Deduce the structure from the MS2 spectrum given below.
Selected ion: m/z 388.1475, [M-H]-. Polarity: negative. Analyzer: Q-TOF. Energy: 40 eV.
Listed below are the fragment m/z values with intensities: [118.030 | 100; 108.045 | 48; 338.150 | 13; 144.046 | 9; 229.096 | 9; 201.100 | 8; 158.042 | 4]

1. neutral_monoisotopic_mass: 389.1551
2. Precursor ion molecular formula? C20H20F2N3O3-
3. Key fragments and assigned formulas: 338.150 C19H20N3O3-, 229.096 C13H13N2O2-, 118.030 C7H4NO-, 108.045 C6H6NO-
4. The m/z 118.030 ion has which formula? C7H4NO-
5. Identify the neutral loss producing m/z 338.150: CF2
6. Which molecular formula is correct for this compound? C20H21F2N3O3
7. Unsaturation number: 11
8. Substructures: amide; lactam; aniline nitrogen; benzene ring
9. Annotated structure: CC(Nc1cccc(N2CCCC2=O)c1)C(=O)Nc1ccccc1OC(F)F
